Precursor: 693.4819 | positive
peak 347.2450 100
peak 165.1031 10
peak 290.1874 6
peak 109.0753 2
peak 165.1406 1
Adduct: [2M+H]+
Formula: C19H30N4O2
Groups: amide, pyrazole
Smiles: CC(Cc1c(C)n[nH]c1C)C(=O)NC1CCCC(C(=O)NC2CC2)C1
Instrument: Bruker timsTOF Pro 2
Collision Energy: 40 eV
Ccs: 258.4
